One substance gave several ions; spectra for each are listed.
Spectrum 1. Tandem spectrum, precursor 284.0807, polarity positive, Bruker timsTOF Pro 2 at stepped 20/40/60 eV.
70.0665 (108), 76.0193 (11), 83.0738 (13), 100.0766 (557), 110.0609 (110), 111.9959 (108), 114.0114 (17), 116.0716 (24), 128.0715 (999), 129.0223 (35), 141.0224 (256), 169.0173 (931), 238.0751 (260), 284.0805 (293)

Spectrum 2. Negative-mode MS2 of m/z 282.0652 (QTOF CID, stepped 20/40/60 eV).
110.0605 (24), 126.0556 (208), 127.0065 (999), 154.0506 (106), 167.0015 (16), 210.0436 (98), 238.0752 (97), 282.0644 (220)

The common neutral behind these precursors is 283.0734 from 284.0807 as [M+H]+; 283.0725 from 282.0652 as [M-H]-.
- Formula: C12H14ClN3O3
- Fragmentation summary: from the [M-H]- precursor, 238.0752 C11H13ClN3O-; 210.0436 C9H9ClN3O-; 154.0506 C7H8NO3-; 127.0065 C5H4ClN2-; 126.0556 C6H8NO2-
- What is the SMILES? O=C(CN1CCCC1C(=O)O)Nc1ccc(Cl)cn1
